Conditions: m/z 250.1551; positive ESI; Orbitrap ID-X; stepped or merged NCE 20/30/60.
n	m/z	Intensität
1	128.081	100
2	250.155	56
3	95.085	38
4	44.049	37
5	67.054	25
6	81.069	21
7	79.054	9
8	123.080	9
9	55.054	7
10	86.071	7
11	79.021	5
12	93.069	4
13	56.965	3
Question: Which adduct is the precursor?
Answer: [M+H-H2O]+
Question: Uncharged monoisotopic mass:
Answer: 267.1583
Question: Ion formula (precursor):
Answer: C13H20N3O2+
Question: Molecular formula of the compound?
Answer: C13H21N3O3
Question: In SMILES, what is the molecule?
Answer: Cc1nc(CN(C)C(=O)CC2CCCCC2O)no1
